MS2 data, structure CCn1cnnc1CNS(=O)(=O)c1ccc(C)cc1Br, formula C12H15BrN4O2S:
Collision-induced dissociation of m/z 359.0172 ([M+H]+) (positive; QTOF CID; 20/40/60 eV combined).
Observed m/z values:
359.0170:100[C12H16BrN4O2S+] 110.0717:92[C5H8N3+] 90.0473:53[C7H6+] 168.9644:50[C7H6Br+] 89.0396:27[C7H5+] 125.0827:25[C5H9N4+] 70.0403:21[C2H4N3+] 82.0414:16[C3H4N3+] 97.0518:15[C3H5N4+] 196.9734:11 98.0711:10[C4H8N3+] 234.9266:10 331.9879:9 184.9636:8
